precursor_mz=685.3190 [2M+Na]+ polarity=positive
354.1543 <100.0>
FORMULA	C16H21N5O3
FRAGMENTS	354.1543 C16H21N5NaO3+
INSTRUMENT	Bruker timsTOF Pro 2
COLLISION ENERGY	40 eV
CCS	255.9
